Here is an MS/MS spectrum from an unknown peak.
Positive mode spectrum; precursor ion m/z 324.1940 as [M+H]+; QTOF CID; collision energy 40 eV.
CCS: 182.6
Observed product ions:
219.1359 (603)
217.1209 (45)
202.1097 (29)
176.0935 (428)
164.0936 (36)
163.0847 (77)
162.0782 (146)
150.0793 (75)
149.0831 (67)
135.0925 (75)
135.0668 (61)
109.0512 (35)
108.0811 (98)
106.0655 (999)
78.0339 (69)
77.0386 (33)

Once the [M+H]+ adduct is accounted for, M = 324.1940 - 1.0073 = 323.1867 Da.
Only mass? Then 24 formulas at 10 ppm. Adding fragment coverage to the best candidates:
C14H22FN7O -0.8 ppm, 97%
C17H21N7 +2.7 ppm, 95%
C14H25N7S -7.7 ppm, 95%
Rather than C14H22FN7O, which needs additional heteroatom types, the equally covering C17H21N7 is selected (+2.7 ppm, RDBE 11).
Identify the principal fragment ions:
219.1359 C10H15N6+, loss of C7H7N
176.0935 C8H10N5+, loss of C9H12N2
162.0782 C7H8N5+, loss of C10H14N2
108.0811 C7H10N+, loss of C10H12N6
106.0655 C7H8N+, loss of C10H14N6
These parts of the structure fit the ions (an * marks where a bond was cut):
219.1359 *N1CCN(c2cc(C)nc3ncnn23)CC1
108.0811 *C(C)c1cccnc1
106.0655 *C(C)c1cccnc1
Note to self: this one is Cc1cc(N2CCN(C(C)c3cccnc3)CC2)n2ncnc2n1, C17H21N7.
